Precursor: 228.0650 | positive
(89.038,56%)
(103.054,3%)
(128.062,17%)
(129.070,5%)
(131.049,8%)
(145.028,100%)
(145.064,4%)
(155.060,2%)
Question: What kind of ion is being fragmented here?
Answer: [M+H-H2O]+
Question: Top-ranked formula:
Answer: C13H11NO4
Question: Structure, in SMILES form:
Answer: O=C(NC1(C(=O)O)CC1)c1cc2ccccc2o1
Question: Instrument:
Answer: Orbitrap ID-X
Question: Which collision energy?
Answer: 60% (normalized)
